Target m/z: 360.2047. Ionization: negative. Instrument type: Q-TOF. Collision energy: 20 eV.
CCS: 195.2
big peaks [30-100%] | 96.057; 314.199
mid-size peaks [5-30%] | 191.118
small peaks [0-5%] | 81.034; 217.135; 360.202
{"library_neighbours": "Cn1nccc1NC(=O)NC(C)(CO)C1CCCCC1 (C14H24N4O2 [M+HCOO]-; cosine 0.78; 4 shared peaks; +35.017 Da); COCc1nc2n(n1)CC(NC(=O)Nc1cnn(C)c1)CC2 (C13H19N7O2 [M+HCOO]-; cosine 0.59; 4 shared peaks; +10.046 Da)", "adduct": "[M+HCOO]-", "candidate_formulas": "C14H26FN5O2 (-1.8 ppm), C17H25N5O (+1.9 ppm), C17H33NS2 (+3.3 ppm), C15H30N3O2P (-3.4 ppm), C14H29N5OS (-8.8 ppm); 10 CHNOPSFCl formulas within 10 ppm", "formula": "C17H25N5O", "precursor_ion": "C18H26N5O3-", "neutral_losses": "CH2O2 (formic acid from the adduct) to 314.199", "groups": "urea; benzene ring", "smiles": "CCc1nncn1CCNC(=O)NCc1c(C)cc(C)cc1C", "name": "3-[2-(3-ethyl-4H-1,2,4-triazol-4-yl)ethyl]-1-[(2,4,6-trimethylphenyl)methyl]urea"}
